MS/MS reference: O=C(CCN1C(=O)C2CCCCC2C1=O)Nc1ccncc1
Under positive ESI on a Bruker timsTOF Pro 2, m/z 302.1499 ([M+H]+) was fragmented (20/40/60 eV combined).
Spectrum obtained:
> 30 %: [95.061 / 302.150]
5–30 %: [166.087 / 96.045 / 149.072 / 154.087 / 208.097]
≤ 5 %: [78.034 / 81.070]
